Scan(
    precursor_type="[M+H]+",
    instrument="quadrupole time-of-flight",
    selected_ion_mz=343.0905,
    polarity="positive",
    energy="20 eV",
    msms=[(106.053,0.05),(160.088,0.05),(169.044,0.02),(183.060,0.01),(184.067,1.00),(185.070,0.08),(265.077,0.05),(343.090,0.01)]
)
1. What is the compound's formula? C13H18N4O3S2
2. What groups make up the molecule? aniline nitrogen, sulfonamide, benzene ring, imidazole
3. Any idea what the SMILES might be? Cc1nc(S(=O)(=O)Nc2ccc(N=S(C)(C)=O)cc2)cn1C
